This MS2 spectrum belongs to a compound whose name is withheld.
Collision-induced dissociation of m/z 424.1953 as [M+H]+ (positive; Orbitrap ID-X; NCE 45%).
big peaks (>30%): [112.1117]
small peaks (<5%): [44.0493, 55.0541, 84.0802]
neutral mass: 423.1882
precursor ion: C20H25F3N5O2+
formula: C20H24F3N5O2
groups: amide; tertiary amine; benzene ring; piperidine; pyrazole; aryl fluoride
smiles: CC1CCCCN1CC(=O)Nc1ccc(F)c(NC(=O)c2cnn(C)c2C(F)F)c1
